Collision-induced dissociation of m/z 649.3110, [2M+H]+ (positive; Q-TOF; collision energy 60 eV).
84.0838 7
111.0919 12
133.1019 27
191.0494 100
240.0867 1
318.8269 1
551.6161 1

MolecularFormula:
C16H24N2O3S
Fragmentation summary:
133.1019 C10H13+; 111.0919 C6H11N2+
Structure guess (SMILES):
Cc1cc(C)c(C)c(S(=O)(=O)NC2CCCCNC2=O)c1C
